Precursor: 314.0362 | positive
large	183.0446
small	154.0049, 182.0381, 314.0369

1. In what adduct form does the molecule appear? [M+H]+
2. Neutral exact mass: 313.0288
3. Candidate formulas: C12H12ClN3O3S (+0.4 ppm), C10H14ClFNO5P (+2.3 ppm), C8H12ClN3O8 (-7.6 ppm), C8H14Cl2N5O2P (+8.6 ppm), C9H13Cl2F4NO2 (+9.5 ppm); 73 CHNOPSFCl formulas within 10 ppm
4. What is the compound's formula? C12H12ClN3O3S
5. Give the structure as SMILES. CC1CN(S(=O)(=O)c2c[nH]cn2)c2cccc(Cl)c2O1
6. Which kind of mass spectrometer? Bruker timsTOF Pro 2
7. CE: 20 eV
8. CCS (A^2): 232.8
